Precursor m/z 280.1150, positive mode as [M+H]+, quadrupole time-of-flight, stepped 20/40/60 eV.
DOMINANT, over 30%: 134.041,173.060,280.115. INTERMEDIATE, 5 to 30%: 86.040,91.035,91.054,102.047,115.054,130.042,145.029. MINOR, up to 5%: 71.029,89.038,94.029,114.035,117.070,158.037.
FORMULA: C15H15F2NO2
GROUPS: amide, benzene ring, pyrrolidine, furan
SMILES: CCc1ccc2occ(C(=O)N3CC(F)C(F)C3)c2c1
